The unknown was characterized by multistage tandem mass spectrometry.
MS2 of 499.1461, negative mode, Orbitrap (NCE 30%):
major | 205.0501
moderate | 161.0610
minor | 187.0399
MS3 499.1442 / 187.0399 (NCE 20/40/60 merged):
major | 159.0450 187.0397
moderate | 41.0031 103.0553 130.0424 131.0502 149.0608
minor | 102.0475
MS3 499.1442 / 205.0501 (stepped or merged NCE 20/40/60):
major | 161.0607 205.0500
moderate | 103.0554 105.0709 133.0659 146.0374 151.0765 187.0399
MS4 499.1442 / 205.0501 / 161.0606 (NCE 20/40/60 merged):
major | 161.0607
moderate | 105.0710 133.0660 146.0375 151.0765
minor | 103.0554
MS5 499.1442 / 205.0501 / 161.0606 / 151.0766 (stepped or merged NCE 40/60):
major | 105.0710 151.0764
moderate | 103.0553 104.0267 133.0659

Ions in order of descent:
C22H27O13-, minus C11H20O10 gives C11H7O3-
C22H27O13-, minus C11H18O9 gives C11H9O4-, minus CO2 gives C10H9O2-
ADDUCT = [M-H]-
FORMULA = C22H28O13
CLASS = Carbohydrates and carbohydrate conjugates
SMILES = O=C(O)CCc1cc2ccoc2cc1OC1OC(COC2OCC(O)(CO)C2O)C(O)C(O)C1O
